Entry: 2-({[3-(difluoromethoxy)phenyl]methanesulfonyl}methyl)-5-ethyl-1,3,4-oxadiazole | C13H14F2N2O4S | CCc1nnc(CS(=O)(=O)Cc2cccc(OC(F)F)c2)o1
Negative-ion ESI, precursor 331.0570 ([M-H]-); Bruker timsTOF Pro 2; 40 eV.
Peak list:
**abundant** 102.9735	110.0487
**less abundant** 146.0611	157.0464	260.0196
**low abundance** 217.0969	219.9991
CCS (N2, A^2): 164.3
